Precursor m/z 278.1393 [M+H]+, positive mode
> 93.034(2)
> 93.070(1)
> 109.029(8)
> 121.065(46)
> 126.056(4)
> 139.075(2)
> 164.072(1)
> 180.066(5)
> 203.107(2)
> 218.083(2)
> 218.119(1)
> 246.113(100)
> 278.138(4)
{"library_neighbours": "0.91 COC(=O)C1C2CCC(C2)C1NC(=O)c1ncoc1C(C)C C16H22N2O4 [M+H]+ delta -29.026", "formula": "C15H19NO4", "neutral_losses": "CH4O (methanol) to 246.113", "name": "methyl 3-(5-methylfuran-2-amido)bicyclo[2.2.1]heptane-2-carboxylate", "smiles": "O=C(OC)C1C2CCC(C2)C1NC(=O)c1ccc(C)o1", "instrument": "Bruker timsTOF Pro 2", "collision_energy": "20 eV", "ccs": "162.8"}
